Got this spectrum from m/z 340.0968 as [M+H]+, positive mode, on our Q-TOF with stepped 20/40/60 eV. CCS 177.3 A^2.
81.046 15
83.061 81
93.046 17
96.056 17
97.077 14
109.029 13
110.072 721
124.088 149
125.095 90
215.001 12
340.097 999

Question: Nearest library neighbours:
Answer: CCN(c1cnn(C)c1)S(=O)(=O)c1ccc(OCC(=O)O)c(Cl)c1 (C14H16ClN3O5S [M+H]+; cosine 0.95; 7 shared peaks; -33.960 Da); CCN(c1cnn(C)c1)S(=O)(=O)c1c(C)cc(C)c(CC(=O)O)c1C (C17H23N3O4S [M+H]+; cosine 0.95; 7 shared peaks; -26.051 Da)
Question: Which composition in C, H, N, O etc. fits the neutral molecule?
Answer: C14H17N3O5S
Question: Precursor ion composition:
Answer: C14H18N3O5S+
Question: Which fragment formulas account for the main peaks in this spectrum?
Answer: 124.088 C6H10N3+, 110.072 C5H8N3+, 83.061 C4H7N2+
Question: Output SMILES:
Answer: CCN(c1cnn(C)c1)S(=O)(=O)c1ccc(OCC(=O)O)cc1
